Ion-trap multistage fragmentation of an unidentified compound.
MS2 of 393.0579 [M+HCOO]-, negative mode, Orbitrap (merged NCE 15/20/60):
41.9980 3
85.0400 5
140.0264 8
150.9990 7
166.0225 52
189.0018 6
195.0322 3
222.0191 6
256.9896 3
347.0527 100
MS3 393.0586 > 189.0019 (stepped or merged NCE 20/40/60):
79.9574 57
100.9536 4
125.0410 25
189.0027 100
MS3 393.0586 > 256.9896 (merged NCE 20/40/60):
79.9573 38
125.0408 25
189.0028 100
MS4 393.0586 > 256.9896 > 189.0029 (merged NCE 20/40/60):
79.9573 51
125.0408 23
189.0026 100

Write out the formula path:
C14H13ClF3N4O4- -(C9H13ClO3)-> C5F3N4O-
Q: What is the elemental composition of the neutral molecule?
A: C13H12ClF3N4O2
Q: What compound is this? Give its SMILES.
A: Cc1ccc(NC(=O)Cn2nc(C(F)(F)F)n(C)c2=O)cc1Cl
